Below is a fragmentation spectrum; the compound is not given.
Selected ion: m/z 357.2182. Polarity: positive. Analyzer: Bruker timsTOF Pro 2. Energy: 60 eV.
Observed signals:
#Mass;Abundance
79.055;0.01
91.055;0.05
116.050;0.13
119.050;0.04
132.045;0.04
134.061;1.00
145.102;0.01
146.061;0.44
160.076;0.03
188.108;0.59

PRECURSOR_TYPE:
[M+H]+
Identify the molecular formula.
C21H28N2O3
Annotated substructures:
amide, lactam, alcohol, benzene ring, pyrrolidine
Deduced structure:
CC(C)C(C(=O)N1CCC(O)C12CCCC2)N1Cc2ccccc2C1=O
